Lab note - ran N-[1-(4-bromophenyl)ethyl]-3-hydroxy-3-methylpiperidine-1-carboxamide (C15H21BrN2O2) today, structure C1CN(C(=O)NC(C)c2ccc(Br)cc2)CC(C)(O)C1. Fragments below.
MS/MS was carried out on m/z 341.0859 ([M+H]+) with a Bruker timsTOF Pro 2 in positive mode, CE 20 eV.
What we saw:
{"mzs": [98.097, 116.107, 141.103, 159.113, 182.981, 323.076, 341.086], "intensities": [100, 12, 20, 3, 7, 29, 13], "ion": ["C6H12N+", "C6H14NO+", "C7H13N2O+", "C7H15N2O2+", "C8H8Br+", "C15H20BrN2O+", "C15H22BrN2O2+"]}
Collision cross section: 172.0
